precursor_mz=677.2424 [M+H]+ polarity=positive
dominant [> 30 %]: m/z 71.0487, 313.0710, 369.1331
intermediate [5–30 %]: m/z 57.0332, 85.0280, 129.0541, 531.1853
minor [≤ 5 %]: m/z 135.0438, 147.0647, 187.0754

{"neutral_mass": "676.2367", "formula": "C33H40O15", "fragments": "531.1853 C27H31O11+; 369.1331 C21H21O6+; 129.0541 C6H9O3+; 85.0280 C4H5O2+; 71.0487 C4H7O+; 57.0332 C3H5O+", "np_class": "Shikimates and Phenylpropanoids / Flavonoids / Flavonols", "groups": "phenol, alcohol, methoxy, glycoside, benzene ring, prenyl", "name": "Icariin", "smiles": "COc1ccc(-c2oc3c(CC=C(C)C)c(OC4OC(CO)C(O)C(O)C4O)cc(O)c3c(=O)c2OC2OC(C)C(O)C(O)C2O)cc1", "main_genus": "Epimedium", "instrument": "Orbitrap ID-X", "collision_energy": "stepped or merged NCE 15/20/60"}
